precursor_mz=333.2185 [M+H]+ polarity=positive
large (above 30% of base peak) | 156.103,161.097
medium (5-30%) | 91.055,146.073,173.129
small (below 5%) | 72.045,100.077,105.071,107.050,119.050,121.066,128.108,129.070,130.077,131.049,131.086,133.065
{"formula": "C19H28N2O3", "fragments": "173.129 C8H17N2O2+, 161.097 C11H13O+, 156.103 C8H14NO2+, 146.073 C10H10O+, 91.055 C7H7+", "name": "5-{[(5-methoxy-1,2,3,4-tetrahydronaphthalen-1-yl)amino]methyl}-N,N-dimethyloxolane-2-carboxamide", "smiles": "COc1cccc2c1CCCC2NCC1CCC(C(=O)N(C)C)O1", "instrument": "Bruker timsTOF Pro 2", "collision_energy": "40 eV", "ccs": "180.8"}
